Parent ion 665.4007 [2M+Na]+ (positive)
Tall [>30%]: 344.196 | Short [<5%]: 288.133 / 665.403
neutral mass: 321.2052
formula: C17H27N3O3
smiles: COC(=O)C1(NC(=O)c2cnn(C(C)(C)C)c2)CCC(C)CC1
instrument: Bruker timsTOF Pro 2
collision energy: stepped 20/40/60 eV
ccs: 274.9
